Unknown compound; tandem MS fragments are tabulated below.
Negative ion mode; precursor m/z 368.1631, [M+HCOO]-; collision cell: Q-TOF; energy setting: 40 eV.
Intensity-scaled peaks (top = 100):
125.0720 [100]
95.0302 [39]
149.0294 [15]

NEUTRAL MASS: 323.1645
FRAGMENTS: 149.0294 C8H4FNO-, 125.0720 C6H9N2O-, 95.0302 C6H4F-
FORMULA: C16H22FN3O3
RDBE: 7
SMILES: COC(=O)N1CCCC(NC(=O)NC(C)c2ccc(F)cc2)C1
